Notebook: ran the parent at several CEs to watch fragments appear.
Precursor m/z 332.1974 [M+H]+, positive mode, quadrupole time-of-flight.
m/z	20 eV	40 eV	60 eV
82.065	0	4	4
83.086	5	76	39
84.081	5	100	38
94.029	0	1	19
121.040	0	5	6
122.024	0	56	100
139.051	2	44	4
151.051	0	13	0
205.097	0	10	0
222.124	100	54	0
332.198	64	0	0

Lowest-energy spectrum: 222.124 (C11H16N3O2+) on top. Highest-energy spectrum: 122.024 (C6H4NO2+) on top.
1. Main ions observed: 222.124 C11H16N3O2+; 151.051 C7H7N2O2+; 139.051 C6H7N2O2+; 122.024 C6H4NO2+; 94.029 C5H4NO+; 84.081 C5H10N+; 83.086 C6H11+
2. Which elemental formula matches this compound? C18H25N3O3
3. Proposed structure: C(=O)(NC1CCN(C(=O)C2CCCCC2)CC1)c1cccnc1O
